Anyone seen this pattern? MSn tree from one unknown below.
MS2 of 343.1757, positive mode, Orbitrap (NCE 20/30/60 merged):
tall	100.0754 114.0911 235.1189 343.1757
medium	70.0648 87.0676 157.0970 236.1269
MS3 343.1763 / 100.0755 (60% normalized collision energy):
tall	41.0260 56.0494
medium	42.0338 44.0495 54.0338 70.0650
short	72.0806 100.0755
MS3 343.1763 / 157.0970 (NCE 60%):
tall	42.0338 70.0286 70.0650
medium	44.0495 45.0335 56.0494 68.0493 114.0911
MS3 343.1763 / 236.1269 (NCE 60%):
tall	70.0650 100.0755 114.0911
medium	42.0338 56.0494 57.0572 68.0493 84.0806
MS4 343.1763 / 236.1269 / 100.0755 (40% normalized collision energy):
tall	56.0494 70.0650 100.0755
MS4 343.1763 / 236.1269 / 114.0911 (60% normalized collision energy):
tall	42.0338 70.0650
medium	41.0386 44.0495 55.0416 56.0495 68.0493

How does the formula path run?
C18H23N4O3+, minus C13H13N3O2 gives C5H10NO+
Which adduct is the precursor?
[M+H]+
Q: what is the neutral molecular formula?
C18H22N4O3
Q: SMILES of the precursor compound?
Cc1ccccc1OCc1nc(C#N)c(NCCN2CCOCC2)o1
